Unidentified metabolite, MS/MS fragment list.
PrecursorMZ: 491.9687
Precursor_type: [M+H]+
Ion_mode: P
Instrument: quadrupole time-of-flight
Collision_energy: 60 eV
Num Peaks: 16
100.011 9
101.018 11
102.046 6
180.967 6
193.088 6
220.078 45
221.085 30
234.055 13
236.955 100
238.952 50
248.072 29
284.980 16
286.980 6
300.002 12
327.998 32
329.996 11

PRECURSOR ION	C19H15BrN3O4S2+
FRAGMENTS	327.998 C16H11BrNO2+, 248.072 C16H10NO2+, 102.046 C8H6+, 101.018 C3H5N2S+, 100.011 C3H4N2S+
FORMULA	C19H14BrN3O4S2
SMILES	Cc1c(C(=O)Nc2ccc(S(=O)(=O)Nc3nccs3)cc2)oc2ccc(Br)cc12
